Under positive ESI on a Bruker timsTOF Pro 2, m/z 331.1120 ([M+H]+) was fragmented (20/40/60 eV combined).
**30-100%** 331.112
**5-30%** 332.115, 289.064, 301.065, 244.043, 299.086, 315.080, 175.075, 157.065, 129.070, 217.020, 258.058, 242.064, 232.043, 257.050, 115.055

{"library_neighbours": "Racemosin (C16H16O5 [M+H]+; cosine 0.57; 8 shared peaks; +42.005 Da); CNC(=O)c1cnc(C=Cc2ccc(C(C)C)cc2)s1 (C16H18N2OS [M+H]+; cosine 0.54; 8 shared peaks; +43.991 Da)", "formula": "C17H18N2O3S", "neutral_losses": "CH4O (methanol) to 299.086", "groups": "amide, phenol, methoxy, benzene ring, thiazole", "smiles": "C=CCc1cc(C=Cc2ncc(C(=O)NC)s2)cc(OC)c1O", "name": "2-{2-[4-hydroxy-3-methoxy-5-(prop-2-en-1-yl)phenyl]ethenyl}-N-methyl-1,3-thiazole-5-carboxamide"}
